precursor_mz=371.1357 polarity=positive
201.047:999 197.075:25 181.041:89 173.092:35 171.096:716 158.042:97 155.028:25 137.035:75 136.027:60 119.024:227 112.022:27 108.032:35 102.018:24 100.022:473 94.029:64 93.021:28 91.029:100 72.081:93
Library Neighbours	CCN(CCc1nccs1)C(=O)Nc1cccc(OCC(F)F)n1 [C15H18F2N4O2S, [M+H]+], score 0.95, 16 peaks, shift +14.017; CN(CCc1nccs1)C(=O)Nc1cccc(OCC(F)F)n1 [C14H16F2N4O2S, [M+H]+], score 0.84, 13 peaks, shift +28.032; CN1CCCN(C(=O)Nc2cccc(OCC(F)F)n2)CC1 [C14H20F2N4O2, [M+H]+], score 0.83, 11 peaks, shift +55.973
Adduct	[M+H]+
Neutral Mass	370.1275
Candidate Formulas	C12H23ClF4N2O4 (+0.5 ppm), C16H20F2N4O2S (+2.5 ppm), C16H28Cl2O5 (-8.0 ppm), C14H28FN2O2PS2 (-8.0 ppm); 110 CHNOPSFCl formulas within 10 ppm
Formula	C16H20F2N4O2S
Groups	urea, pyridine, thiazole
Smiles	s1ccnc1CCN(C(=O)Nc1cccc(OCC(F)F)n1)C(C)C
Instrument	Bruker timsTOF Pro 2
Collision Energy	stepped 20/40/60 eV
Ccs	184.5
